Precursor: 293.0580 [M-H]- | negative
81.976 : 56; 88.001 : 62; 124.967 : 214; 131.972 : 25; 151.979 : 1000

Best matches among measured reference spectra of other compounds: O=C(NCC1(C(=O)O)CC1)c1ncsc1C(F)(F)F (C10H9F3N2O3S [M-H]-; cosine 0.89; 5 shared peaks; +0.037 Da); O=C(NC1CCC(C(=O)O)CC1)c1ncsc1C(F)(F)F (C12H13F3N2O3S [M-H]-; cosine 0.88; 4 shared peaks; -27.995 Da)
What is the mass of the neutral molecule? 294.0650
Formula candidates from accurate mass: C11H13F3N2O2S (+1.0 ppm), C7H16ClFN2O7 (+7.7 ppm), C8H17F2O7P (-9.2 ppm), C9H17ClF2O6 (-9.8 ppm), C12H12FN4O2P (-9.9 ppm); 57 CHNOPSFCl formulas within 10 ppm
Q: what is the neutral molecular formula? C11H13F3N2O2S
Determine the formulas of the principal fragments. 151.979 C4HF3NS-; 81.976 C3NS-
Detected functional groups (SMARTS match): amide; alcohol; thiazole; trifluoromethyl
SMILES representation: O=C(NCC1(O)CCCC1)c1ncsc1C(F)(F)F
MS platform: Bruker timsTOF Pro 2
Collision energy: 40 eV
CCS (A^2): 160.1
